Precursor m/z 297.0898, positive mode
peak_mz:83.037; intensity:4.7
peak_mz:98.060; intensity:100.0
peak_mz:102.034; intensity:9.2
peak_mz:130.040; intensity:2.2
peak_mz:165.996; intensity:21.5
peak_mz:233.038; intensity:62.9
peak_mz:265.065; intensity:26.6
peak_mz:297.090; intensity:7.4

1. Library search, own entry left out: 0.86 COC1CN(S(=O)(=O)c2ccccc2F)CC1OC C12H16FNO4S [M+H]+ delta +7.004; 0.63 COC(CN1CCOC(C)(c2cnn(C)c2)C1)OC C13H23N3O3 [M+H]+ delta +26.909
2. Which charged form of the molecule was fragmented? [M+H]+
3. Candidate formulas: C8H17ClN6O2S (+1.0 ppm), C13H16N2O4S (-1.9 ppm), C19H11F3 (+4.2 ppm), C14H12N6S (-6.4 ppm), C10H14F6O3 (-7.4 ppm); 48 CHNOPSFCl formulas within 10 ppm
4. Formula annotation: C13H16N2O4S
5. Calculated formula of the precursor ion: C13H17N2O4S+
6. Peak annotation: 265.065 C12H13N2O3S+, 233.038 C11H9N2O2S+, 98.060 C5H8NO+
7. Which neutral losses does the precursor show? CH4O (methanol) to 265.065
8. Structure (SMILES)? COC1CN(S(=O)(=O)c2ccc(C#N)cc2)CC1OC
9. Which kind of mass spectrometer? Bruker timsTOF Pro 2
10. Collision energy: 20 eV
11. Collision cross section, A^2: 164.3
